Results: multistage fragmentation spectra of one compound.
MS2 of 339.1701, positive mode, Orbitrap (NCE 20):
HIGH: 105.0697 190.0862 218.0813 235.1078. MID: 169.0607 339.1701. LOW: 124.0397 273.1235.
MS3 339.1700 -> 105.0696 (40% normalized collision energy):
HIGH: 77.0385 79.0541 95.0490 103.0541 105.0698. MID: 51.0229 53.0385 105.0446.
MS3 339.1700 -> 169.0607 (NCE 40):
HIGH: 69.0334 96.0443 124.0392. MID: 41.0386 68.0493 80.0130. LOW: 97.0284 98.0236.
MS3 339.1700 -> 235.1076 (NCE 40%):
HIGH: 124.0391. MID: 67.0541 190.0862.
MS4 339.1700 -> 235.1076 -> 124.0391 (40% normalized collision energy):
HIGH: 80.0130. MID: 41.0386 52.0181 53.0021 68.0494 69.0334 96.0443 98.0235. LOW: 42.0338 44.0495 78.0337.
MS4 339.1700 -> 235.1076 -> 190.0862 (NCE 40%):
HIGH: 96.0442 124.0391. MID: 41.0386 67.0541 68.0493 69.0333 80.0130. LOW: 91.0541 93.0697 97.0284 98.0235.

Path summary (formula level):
C20H23N2O3+ -(C12H14N2O3)-> C8H9+
C20H23N2O3+ -(C13H14)-> C7H9N2O3+
C20H23N2O3+ -(C8H8)-> C12H15N2O3+ -(C6H9NO)-> C6H6NO2+
C20H23N2O3+ -(C8H8)-> C12H15N2O3+ -(CH3NO)-> C11H12NO2+
Q: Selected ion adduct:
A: [M+H]+
Q: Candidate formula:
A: C20H22N2O3
Q: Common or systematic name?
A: 2-(1,3-dioxo-1,3,3a,4,7,7a-hexahydro-2H-4,7-methanoisoindol-2-yl)-N-(1-phenylethyl)propanamide
Q: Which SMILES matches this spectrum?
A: c1(C(C)NC(=O)C(C)N2C(=O)C3C4C=CC(C4)C3C2=O)ccccc1
